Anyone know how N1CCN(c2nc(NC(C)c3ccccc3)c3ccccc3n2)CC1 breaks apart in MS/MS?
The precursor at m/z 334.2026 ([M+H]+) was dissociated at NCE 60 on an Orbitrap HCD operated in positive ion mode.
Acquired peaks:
44.050	3	C2H6N+
70.065	14	C4H8N+
79.054	5	C6H7+
103.054	3	C8H7+
105.070	82	C8H9+
144.056	4	C8H6N3+
145.076	4
161.082	30
170.072	2	C10H8N3+
185.083	3	C10H9N4+
187.098	100	C10H11N4+
213.114	4	C12H13N4+
230.141	4	C12H16N5+
